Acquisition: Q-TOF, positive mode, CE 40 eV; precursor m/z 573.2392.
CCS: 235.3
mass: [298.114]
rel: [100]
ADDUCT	[2M+Na]+
FORMULA	C12H16F3N3O
FRAGMENTS	298.114 C12H16F3N3NaO+
